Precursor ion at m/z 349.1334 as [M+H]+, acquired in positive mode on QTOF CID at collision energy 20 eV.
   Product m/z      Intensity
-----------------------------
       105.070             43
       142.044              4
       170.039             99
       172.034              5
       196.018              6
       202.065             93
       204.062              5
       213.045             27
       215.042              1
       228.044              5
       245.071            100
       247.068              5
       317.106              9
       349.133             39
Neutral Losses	CH4O (methanol) to 317.106
Formula	C16H20N4O3S
Smiles	COC(=O)CCCc1nnc(NC(=O)NC(C)c2ccccc2)s1
